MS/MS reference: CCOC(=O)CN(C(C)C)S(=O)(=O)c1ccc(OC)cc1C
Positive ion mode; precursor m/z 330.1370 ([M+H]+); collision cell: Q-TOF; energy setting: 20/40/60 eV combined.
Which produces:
Peak,ProductMz,intensity (%)
1,65.039,2
2,77.039,20
3,78.047,14
4,91.055,42
5,106.042,6
6,109.991,2
7,121.065,90
8,137.060,18
9,180.069,2
10,185.027,100
11,187.024,6
12,214.054,5
13,256.100,3
14,288.091,6
